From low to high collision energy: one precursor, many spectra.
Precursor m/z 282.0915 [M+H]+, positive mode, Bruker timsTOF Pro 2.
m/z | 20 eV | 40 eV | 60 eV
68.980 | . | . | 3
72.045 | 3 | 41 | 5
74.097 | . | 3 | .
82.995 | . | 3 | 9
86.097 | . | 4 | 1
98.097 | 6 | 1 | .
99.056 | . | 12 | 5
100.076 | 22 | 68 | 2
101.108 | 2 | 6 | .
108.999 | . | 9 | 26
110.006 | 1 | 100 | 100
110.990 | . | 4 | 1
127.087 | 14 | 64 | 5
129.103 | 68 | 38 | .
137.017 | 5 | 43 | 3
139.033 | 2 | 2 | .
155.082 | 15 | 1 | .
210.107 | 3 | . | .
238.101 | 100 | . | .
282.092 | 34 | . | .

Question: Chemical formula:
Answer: C12H15N3O3S
Question: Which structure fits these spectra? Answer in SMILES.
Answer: CCN(CC)C(=O)Cn1nc(-c2cccs2)oc1=O
